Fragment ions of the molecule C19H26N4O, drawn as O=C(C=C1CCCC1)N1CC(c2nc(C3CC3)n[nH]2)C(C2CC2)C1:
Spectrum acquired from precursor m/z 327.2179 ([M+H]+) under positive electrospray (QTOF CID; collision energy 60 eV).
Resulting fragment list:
large (30-100%): m/z 79.055 [C6H7+] / 81.071 [C6H9+] / 109.065 [C7H9O+] / 136.088 [C7H10N3+] / 148.088 [C8H10N3+] / 190.135 [C11H16N3+]
medium (5-30%): m/z 77.040 [C6H5+] / 110.098 [C7H12N+] / 122.072 [C6H8N3+] / 123.079 / 160.088 [C9H10N3+] / 162.104 [C9H12N3+] / 174.104 [C10H12N3+] / 175.110 / 176.119 [C10H14N3+]
small (0-5%): m/z 163.101 [C10H13NO+]
